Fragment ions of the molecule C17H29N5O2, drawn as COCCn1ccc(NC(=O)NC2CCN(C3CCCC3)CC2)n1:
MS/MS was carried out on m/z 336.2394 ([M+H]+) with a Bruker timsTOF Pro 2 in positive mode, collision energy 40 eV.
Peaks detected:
- > 30 %: 136.0515, 152.1443, 168.0777
- 5–30 %: 84.0813, 127.0877, 142.0984, 169.1704, 195.1499
- ≤ 5 %: 110.0357, 110.0722
CCS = 186.5
